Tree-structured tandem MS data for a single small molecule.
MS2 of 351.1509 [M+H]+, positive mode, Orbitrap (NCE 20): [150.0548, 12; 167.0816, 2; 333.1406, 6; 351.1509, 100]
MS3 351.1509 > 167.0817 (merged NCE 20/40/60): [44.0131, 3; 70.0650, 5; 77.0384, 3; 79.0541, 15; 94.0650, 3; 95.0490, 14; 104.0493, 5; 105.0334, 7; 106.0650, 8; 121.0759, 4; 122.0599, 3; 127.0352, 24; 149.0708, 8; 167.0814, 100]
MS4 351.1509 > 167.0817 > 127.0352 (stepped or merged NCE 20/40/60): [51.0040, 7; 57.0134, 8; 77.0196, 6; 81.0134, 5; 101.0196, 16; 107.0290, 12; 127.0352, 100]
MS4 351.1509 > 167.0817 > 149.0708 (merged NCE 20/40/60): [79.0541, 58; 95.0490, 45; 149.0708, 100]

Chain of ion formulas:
C18H21F2N2O3+ -(C10H10F2O)-> C8H11N2O2+ -(H2O)-> C8H9N2O+
Provide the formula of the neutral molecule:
C18H20F2N2O3
Candidate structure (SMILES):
CCC(NC(=O)c1cc(CC)[nH]c(=O)c1)C(O)c1c(F)cccc1F
